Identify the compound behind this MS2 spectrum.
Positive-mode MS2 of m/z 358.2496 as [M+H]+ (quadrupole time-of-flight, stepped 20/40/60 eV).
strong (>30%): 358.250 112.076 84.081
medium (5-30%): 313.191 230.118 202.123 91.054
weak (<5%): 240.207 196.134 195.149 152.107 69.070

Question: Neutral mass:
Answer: 357.2416
Question: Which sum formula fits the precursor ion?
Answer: C21H32N3O2+
Question: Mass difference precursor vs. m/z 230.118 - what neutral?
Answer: C7H16N2
Question: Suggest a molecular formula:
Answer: C21H31N3O2
Question: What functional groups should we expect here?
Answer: amide, tertiary amine, benzene ring, piperidine
Question: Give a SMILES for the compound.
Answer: CN(C)C1CCCN(C(=O)C2CCCN(C(=O)Cc3ccccc3)C2)C1
